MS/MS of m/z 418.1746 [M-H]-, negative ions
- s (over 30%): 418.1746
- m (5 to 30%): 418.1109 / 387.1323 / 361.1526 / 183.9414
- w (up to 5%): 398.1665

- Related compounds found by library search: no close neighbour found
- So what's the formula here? C22H24F3N3O2
- Compound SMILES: CNC(=O)N1CCCC(c2cccc(C(=O)NCc3ccc(C(F)(F)F)cc3)c2)C1
- Putative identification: N-METHYL-3-[3-({[4-(TRIFLUOROMETHYL)PHENYL]METHYL}CARBAMOYL)PHENYL]PIPERIDINE-1-CARBOXAMIDE
- Instrument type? Orbitrap ID-X
- Energy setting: NCE 20%
